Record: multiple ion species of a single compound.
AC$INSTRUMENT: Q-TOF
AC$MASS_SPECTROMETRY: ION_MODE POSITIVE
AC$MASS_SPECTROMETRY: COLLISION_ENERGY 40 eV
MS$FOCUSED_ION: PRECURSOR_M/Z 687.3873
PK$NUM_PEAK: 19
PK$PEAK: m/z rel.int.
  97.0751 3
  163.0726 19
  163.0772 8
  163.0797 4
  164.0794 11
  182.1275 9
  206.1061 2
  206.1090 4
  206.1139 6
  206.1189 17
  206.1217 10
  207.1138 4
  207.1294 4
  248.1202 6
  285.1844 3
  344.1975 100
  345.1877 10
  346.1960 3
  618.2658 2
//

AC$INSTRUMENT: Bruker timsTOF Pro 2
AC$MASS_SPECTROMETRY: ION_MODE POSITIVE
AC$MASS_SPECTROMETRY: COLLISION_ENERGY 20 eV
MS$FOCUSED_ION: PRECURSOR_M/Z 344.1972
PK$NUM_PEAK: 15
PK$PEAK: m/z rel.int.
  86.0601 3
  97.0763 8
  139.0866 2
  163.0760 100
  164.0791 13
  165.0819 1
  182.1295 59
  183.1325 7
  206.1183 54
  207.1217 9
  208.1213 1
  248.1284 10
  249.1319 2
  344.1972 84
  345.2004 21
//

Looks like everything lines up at 343.1900 from 687.3873 as [2M+H]+; 343.1899 from 344.1972 as [M+H]+ neutral.
Formula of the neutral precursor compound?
C19H25N3O3
Interpreted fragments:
from the [2M+H]+ precursor, 344.1975 C19H26N3O3+, 248.1202 C16H14N3+, 206.1189 C12H16NO2+, 182.1275 C9H16N3O+, 163.0772 C10H11O2+
Top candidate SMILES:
Cc1n[nH]c(C)c1C1COCCN1C(=O)c1ccc(C(C)C)cc1O
